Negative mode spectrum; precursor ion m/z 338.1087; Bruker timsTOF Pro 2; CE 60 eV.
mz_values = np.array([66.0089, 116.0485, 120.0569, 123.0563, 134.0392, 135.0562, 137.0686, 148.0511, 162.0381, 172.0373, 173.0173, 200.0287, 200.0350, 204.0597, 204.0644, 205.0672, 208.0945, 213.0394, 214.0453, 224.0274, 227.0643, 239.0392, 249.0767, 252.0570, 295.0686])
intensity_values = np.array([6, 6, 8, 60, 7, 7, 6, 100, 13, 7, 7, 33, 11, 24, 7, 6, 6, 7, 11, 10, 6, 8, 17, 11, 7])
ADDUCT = [M-H]-
FORMULA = C17H17N5OS
SMILES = Cc1nc(O)c2c(n1)CN(c1ncnc3sc4c(c13)CCCC4)C2
